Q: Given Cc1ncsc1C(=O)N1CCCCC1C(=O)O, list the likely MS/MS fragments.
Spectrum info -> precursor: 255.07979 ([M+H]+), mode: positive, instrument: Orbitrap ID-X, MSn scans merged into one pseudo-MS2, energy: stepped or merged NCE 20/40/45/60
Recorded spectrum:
Major (above 30% of base peak) at m/z 255.07972 [C11H15N2O3S+] / 126.00089 [C5H4NOS+] / 84.08086 [C5H10N+].
Moderate (5-30%) at m/z 144.01157 / 128.07079 [C6H10NO2+] / 100.02163 [C4H6NS+] / 98.00611 [C4H4NS+] / 73.01071 / 70.99502 / 56.04959 [C3H6N+] / 44.97938.
Minor (below 5%) at m/z 211.09013 [C10H15N2OS+] / 209.07453 [C10H13N2OS+] / 130.08630 [C6H12NO2+] / 128.01657 [C5H6NOS+] / 86.09642 [C5H12N+].
